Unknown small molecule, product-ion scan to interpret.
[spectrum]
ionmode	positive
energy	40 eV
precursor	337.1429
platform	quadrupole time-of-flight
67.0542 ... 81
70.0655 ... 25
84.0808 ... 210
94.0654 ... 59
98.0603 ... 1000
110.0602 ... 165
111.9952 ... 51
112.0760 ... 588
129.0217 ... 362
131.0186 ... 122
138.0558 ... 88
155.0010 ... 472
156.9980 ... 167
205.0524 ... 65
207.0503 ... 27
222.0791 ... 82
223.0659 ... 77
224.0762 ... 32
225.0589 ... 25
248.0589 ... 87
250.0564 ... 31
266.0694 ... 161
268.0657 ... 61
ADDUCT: [M+H]+
FORMULA: C16H21ClN4O2
SMILES: C1CCN(C(=O)N2CCC(C(=O)Nc3cc(Cl)ccn3)CC2)C1
